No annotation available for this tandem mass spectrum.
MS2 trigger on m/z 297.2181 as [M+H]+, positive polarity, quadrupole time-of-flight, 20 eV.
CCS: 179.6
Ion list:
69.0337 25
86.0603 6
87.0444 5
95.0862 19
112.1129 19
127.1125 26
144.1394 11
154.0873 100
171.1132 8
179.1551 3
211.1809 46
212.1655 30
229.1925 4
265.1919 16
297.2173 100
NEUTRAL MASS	296.2100
PRECURSOR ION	C16H29N2O3+
FRAGMENTS	212.1655 C12H22NO2+, 211.1809 C12H23N2O+, 154.0873 C8H12NO2+
FORMULA	C16H28N2O3
RDBE	4
GROUPS	amide, methoxy
SMILES	COC1(C)CC(NC(=O)CCCNC(=O)C2CC2)C1(C)C
